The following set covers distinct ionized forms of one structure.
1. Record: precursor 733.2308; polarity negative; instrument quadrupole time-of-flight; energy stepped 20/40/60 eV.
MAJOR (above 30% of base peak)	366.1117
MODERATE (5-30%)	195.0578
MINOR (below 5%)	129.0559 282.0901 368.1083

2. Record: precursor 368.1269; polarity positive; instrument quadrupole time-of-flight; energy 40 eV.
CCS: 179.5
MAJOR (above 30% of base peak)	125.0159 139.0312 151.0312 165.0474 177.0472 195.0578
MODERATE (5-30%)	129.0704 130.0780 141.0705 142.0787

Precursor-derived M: 367.1190 from 733.2308 as [2M-H]-, 367.1196 from 368.1269 as [M+H]+.
Chemical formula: C18H22ClNO5
What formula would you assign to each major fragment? from the [M+H]+ precursor, 195.0578 C11H12ClO+; 177.0472 C11H10Cl+; 165.0474 C10H10Cl+; 151.0312 C9H8Cl+; 125.0159 C7H6Cl+
Proposed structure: O=C(O)CC1CN(C(=O)C2(c3cccc(Cl)c3)CCOCC2)CCO1
Compound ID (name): 2-{4-[4-(3-chlorophenyl)oxane-4-carbonyl]morpholin-2-yl}acetic acid
